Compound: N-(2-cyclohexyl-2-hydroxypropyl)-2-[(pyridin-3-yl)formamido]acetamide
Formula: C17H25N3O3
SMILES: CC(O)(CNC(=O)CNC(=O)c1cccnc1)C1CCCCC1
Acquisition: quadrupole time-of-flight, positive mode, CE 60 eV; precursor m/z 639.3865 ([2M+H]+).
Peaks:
Peak	mz	Relative intensity	Ion
1	78.0359	3
2	79.0557	4	C6H7+
3	81.0689	9	C6H9+
4	83.0868	5	C6H11+
5	106.0286	3	C6H4NO+
6	123.1169	36	C9H15+
7	135.0571	60	C7H7N2O+
8	140.1432	37	C9H18N+
9	163.0512	100	C8H7N2O2+
10	180.0760	6	C8H10N3O2+
